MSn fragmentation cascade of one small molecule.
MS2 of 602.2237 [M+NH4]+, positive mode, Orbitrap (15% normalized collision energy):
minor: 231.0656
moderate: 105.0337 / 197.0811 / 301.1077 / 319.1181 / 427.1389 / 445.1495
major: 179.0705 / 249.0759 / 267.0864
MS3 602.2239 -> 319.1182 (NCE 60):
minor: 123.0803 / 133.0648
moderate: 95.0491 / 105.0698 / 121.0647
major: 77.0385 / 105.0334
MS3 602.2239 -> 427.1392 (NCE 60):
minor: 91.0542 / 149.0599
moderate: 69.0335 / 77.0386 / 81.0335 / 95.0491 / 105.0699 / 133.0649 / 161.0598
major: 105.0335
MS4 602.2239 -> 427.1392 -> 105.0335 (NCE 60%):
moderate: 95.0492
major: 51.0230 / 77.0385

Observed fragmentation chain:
C30H36NO12+ -(C13H17NO6)-> C17H19O6+
C30H36NO12+ -(C7H13NO4)-> C23H23O8+ -(C16H18O7)-> C7H5O+
{"formula": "C30H32O12", "class": "Terpene glycosides", "smiles": "c1cccc(C(=O)OCC23C4OC5(O)CC(C)(O4)C2(OC2OC(COC(=O)c4ccccc4)C(O)C(O)C2O)CC53)c1", "name": "Benzoylpaeoniflorin"}
